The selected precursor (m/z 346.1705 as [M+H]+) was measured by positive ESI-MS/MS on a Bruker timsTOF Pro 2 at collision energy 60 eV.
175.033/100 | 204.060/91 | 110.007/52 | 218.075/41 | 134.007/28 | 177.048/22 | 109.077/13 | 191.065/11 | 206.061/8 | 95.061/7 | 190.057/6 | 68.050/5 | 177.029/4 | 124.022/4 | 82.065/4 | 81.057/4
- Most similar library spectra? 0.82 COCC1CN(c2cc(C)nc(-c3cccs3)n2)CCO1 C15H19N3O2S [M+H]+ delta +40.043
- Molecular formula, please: C17H23N5OS
- Annotated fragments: 218.075 C11H12N3S+, 204.060 C10H10N3S+, 177.048 C9H9N2S+, 175.033 C9H7N2S+, 109.077 C6H9N2+, 95.061 C5H7N2+, 82.065 C5H8N+, 68.050 C4H6N+
- Structural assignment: Cc1cc(N(C)CC(=O)N2CCN(C)CC2)nc(-c2cccs2)n1
- Chemical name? 2-{methyl[6-methyl-2-(thiophen-2-yl)pyrimidin-4-yl]amino}-1-(4-methylpiperazin-1-yl)ethan-1-one
